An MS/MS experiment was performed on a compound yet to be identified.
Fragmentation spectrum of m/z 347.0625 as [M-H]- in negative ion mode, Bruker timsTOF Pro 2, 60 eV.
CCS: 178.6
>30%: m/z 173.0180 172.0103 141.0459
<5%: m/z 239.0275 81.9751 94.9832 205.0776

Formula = C17H17ClN2O2S
Smiles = O=C(Nc1cccnc1-c1ccc(Cl)s1)C1CCOC1C1CC1
Name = rac-(2R,3S)-N-[2-(5-chlorothiophen-2-yl)pyridin-3-yl]-2-cyclopropyloxolane-3-carboxamide
